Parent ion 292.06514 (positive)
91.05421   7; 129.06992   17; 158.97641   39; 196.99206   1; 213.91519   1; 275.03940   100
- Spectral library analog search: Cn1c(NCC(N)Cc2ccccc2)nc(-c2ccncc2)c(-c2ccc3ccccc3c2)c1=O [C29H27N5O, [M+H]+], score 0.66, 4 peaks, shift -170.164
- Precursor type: [M+H]+
- What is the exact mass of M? 291.0582
- Formulas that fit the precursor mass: C9H8F3N5O3 (-0.2 ppm), C16H15Cl2N (-1.0 ppm), C8H19Cl2N3O2S (+1.2 ppm), C12H7F2N5O2 (+3.7 ppm), C13H16Cl2FNO (-4.9 ppm); 24 CHNOPSFCl formulas within 5 ppm
- Give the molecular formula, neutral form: C16H15Cl2N
- Looking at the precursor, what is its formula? C16H16Cl2N+
- Fragment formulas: 275.03940 C16H13Cl2+; 158.97641 C7H5Cl2+; 129.06992 C10H9+; 91.05421 C7H7+
- Class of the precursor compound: Benzenoids > Tetralins
- Predicted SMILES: NC1CCC(c2ccc(Cl)c(Cl)c2)c2ccccc21
- Name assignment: Dasotraline
- Which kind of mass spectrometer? Orbitrap ID-X
- Energy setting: NCE 15%
